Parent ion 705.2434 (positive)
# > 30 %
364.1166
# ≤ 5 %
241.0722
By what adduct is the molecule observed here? [2M+Na]+
Neutral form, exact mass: 341.1263
Which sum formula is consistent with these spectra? C19H19NO5
What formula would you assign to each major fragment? 364.1166 C19H19NNaO5+
Instrument: Bruker timsTOF Pro 2
Collision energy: 40 eV
CCS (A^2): 259.9
